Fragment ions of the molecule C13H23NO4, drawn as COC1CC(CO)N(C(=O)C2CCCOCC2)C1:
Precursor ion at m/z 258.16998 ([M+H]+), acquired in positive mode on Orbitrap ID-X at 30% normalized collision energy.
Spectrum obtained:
132.10148:100 81.06942:60 114.09090:53 127.07490:33 258.16989:19 109.06435:14 83.04869:14 162.10246:14 99.08002:12 82.06469:8 91.05386:5 83.08516:4 55.05393:4 100.07529:4 79.05377:3
